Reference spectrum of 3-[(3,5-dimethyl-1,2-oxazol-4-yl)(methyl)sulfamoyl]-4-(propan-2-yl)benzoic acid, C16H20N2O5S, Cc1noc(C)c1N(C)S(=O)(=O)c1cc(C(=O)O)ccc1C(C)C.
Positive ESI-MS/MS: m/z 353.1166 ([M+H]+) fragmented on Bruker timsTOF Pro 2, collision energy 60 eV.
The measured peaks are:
idx          Peak m/z     abundance
--------------------------------------
1            191.017      52
2            147.027      27
3            135.044      18
4            135.027      22
5            134.019      14
6            131.050      16
7            109.011      12
8            107.049      100
9            104.062      12
10           103.054      13
11           91.055       68
12           77.039       27
Ion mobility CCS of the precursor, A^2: 179.1
